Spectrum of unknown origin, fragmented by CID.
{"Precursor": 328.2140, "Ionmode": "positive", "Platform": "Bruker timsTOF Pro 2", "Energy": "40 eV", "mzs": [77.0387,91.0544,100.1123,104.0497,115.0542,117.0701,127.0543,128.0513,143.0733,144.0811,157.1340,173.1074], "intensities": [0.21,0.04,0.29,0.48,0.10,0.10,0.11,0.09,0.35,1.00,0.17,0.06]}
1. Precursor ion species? [M+H]+
2. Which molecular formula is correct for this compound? C18H25N5O
3. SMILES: C1CCCN(C(=O)CNC(C)c2cn(-c3ccccc3)nn2)CC1
